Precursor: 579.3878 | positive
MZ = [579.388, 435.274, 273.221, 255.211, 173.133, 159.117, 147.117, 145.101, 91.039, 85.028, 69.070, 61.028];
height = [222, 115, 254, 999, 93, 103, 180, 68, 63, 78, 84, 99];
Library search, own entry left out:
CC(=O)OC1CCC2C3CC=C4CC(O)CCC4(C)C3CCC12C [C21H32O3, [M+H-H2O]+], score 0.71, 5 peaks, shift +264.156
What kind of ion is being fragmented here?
[M+H]+
MolecularFormula:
C33H54O8
Formula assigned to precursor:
C33H55O8+
To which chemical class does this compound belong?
Lipids and lipid-like molecules / Steroids and steroid derivatives
Natural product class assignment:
Terpenoids / Steroids / Spirostane steroids
Compound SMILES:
C1CC2(C)C(CC3OC4(CCC(C)CO4)C(C)C32)C2CCC3CC(OC4OC(CO)C(O)C(O)C4O)CCC3(C)C12
So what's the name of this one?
TIMOSAPONIN A1
Name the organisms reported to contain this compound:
Anemarrhena asphodeloides, Solanum melongena and others
Instrument:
Orbitrap ID-X
Which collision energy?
merged NCE 20/30/60
